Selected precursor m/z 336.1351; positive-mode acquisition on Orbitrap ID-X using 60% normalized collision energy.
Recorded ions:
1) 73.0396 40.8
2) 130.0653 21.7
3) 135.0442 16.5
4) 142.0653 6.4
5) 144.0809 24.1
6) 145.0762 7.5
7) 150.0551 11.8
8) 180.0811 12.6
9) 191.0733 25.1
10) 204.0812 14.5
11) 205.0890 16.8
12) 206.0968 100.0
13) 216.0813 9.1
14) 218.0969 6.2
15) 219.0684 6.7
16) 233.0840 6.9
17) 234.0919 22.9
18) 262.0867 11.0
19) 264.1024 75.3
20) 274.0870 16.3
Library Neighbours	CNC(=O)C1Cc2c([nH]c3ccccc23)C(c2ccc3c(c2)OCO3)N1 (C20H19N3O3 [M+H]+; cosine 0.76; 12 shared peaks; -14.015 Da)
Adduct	[M+H]+
Formula	C19H17N3O3
Smiles	c12cc(C3NC(C(N)=O)Cc4c3[nH]c3ccccc43)ccc1OCO2
